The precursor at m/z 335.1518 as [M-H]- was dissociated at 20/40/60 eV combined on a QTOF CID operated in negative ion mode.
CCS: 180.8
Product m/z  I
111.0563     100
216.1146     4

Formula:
C19H20N4O2
Fragment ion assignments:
216.1146 C12H14N3O-, 111.0563 C5H7N2O-
Q: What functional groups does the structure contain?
urea, benzene ring
Assigned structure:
CCCc1nc(C(NC(=O)Nc2ccccc2)c2ccccc2)no1
